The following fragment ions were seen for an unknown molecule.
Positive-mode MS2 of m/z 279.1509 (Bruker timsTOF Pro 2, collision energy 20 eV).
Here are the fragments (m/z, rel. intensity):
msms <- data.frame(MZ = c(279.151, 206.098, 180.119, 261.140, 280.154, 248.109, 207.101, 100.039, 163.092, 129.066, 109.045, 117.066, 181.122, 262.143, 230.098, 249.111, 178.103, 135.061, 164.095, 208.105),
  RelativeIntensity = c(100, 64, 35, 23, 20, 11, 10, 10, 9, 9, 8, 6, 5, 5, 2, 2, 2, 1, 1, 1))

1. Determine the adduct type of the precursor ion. [M+H]+
2. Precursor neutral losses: H2O (water) to 261.140, CH5N (methylamine) to 248.109
3. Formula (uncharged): C15H19FN2O2
4. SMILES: CNC(=O)CC(=O)N1CCCC1Cc1ccc(F)cc1
